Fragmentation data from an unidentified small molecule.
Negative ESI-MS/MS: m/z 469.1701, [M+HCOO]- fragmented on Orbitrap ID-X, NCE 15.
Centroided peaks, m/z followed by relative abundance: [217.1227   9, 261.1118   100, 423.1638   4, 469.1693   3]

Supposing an [M+HCOO]- ion, M works out to 469.1701 - 44.9982 = 424.1719 Da.
Note: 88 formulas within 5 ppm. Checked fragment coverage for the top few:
C10H21F5N10O3 +0.2 ppm, 100%
C22H29FO5S -0.2 ppm, 100%
C18H20N10O3 -0.2 ppm, 100%
C18H25F5N4S -0.3 ppm, 100%
C21H28O9 -3.4 ppm, 100%
Parsimony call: C21H28O9 (-3.4 ppm, RDBE 8) beats C18H20N10O3, which covers the fragments equally but needs more heteroatom kinds.
Diagnostic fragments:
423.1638 C21H27O9-, loss of formic acid from the adduct (CH2O2)
261.1118 C15H17O4-, loss of C7H12O7
217.1227 C14H17O2-, loss of C8H12O9
Product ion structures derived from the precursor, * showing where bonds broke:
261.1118 *OC(=O)C1=CCCC(C)=CC2OC(=O)C(=C)C2CC1
217.1227 *C1=CCCC(C)=CC2OC(=O)C(=C)C2CC1
The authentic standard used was Ainsliaside B, C21H28O9, SMILES C=C1C(=O)OC2C=C(C)CCC=C(C(=O)OC3OC(CO)C(O)C(O)C3O)CCC12.
Compound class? Terpene lactones
From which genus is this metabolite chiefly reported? Taraxacum
